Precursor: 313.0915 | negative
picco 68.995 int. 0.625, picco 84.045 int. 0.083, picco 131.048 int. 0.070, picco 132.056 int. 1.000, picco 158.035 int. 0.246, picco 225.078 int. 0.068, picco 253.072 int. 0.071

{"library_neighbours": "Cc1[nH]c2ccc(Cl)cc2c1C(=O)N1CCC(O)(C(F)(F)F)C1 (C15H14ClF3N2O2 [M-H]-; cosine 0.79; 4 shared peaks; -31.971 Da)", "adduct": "[M-H]-", "candidate_formulas": "C11H10N10O2 (-0.1 ppm), C13H13F3N4O2 (-0.9 ppm), C18H18O3S (+3.5 ppm), C9H23N4O2PS2 (-3.9 ppm), C16H15FN4S (-4.4 ppm); 28 CHNOPSFCl formulas within 5 ppm", "formula": "C13H13F3N4O2", "precursor_ion": "C13H12F3N4O2-", "smiles": "Nc1ccn2ncc(C(=O)N3CCOC(C(F)(F)F)C3)c2c1", "instrument": "Orbitrap ID-X", "collision_energy": "NCE 45%"}
